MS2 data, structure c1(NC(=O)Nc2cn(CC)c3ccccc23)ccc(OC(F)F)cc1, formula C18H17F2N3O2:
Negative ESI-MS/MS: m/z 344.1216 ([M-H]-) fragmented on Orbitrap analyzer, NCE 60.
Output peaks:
LARGE [30-100%]: 158.041 / 107.037 [C6H5NO-]
MEDIUM [5-30%]: 118.029 [C7H4NO-] / 90.034 [C6H4N-]
SMALL [0-5%]: 138.035 / 134.024 [C7H4NO2-] / 130.053 [C8H6N2-] / 110.040 [C6H5FN-]
